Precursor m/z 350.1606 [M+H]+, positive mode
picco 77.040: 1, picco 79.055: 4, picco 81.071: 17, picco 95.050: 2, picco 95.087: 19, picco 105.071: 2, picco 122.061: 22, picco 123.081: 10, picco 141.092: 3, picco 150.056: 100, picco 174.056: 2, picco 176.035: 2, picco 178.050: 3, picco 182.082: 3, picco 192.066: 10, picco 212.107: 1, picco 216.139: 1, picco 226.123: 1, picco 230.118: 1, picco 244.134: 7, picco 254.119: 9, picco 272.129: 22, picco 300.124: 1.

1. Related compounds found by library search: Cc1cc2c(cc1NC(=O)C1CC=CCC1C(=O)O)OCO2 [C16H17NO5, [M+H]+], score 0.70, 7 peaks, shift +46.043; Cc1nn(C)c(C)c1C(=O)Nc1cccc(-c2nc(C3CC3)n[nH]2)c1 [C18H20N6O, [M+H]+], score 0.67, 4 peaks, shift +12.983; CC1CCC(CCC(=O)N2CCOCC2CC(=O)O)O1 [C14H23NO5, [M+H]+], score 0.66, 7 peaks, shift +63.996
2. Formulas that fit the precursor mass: C18H23NO6 (+2.3 ppm), C13H24ClF4N3O (-3.1 ppm), C12H24FN7S2 (+4.2 ppm), C13H23F4NO5 (+6.0 ppm); 53 CHNOPSFCl formulas within 10 ppm
3. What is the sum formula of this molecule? C18H23NO6
4. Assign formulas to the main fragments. 272.129 C16H18NO3+; 254.119 C16H16NO2+; 192.066 C10H10NO3+; 150.056 C8H8NO2+; 123.081 C8H11O+; 122.061 C7H8NO+; 95.087 C7H11+; 81.071 C6H9+
5. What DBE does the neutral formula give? 8
6. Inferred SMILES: c1(NC(=O)CC2(C(=O)O)CCCCC2)ccc(OC)cc1C(=O)OC
7. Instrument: Bruker timsTOF Pro 2
8. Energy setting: 40 eV
9. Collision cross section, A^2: 181.9
